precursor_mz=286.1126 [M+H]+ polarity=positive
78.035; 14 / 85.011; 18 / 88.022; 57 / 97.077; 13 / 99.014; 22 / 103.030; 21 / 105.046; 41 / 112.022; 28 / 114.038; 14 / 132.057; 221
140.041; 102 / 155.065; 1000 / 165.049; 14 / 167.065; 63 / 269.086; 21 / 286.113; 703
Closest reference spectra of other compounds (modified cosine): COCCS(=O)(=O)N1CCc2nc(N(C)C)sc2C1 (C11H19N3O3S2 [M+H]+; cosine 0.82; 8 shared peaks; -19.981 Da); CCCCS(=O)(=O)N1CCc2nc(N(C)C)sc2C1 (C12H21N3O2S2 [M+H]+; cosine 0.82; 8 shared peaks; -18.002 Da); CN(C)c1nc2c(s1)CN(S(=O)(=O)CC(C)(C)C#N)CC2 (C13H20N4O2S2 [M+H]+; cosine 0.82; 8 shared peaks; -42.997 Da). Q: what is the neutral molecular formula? C14H15N5S. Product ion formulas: 167.065 C8H11N2S+; 155.065 C7H11N2S+; 140.041 C6H8N2S+; 132.057 C7H6N3+; 105.046 C6H5N2+. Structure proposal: CN(C)c1nc2c(s1)CN(c1ncccc1C#N)CC2. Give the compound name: 2-[2-(dimethylamino)-4H,5H,6H,7H-[1,3]thiazolo[5,4-c]pyridin-5-yl]pyridine-3-carbonitrile. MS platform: Bruker timsTOF Pro 2. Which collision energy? stepped 20/40/60 eV. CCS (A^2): 167.8.
